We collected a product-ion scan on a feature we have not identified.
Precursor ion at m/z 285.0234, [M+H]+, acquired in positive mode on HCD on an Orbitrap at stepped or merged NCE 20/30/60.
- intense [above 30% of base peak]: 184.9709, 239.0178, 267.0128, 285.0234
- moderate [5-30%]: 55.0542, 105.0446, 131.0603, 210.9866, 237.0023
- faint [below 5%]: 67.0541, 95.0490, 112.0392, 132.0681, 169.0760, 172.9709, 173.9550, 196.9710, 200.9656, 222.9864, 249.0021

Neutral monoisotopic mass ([M+H]+): 285.0234 - 1.0073 = 284.0161 Da
The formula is C11H13BrN2O2 (+0.3 ppm, RDBE 6).
Can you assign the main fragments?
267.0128 C11H12BrN2O+, loss of water (H2O)
239.0178 C10H12BrN2+, loss of formic acid (or H2O + CO) (CH2O2)
237.0023 C10H10BrN2+, loss of CH4O2
210.9866 C8H8BrN2+, loss of C3H6O2
184.9709 C6H6BrN2+, loss of C5H8O2
131.0603 C8H7N2+, loss of C3H7BrO2
105.0446 C6H5N2+, loss of C5H9BrO2
67.0541 C5H7+, loss of C6H7BrN2O2
55.0542 C4H7+, loss of C7H7BrN2O2
Give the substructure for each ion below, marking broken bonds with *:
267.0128 *C(=O)C1CCN(c2cccc(Br)n2)CC1
239.0178 *C1CCN(c2cccc(Br)n2)CC1
237.0023 *C1CCN(c2cccc(Br)n2)CC1
Best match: O=C(O)C1CCN(c2cccc(Br)n2)CC1 [C11H13BrN2O2]
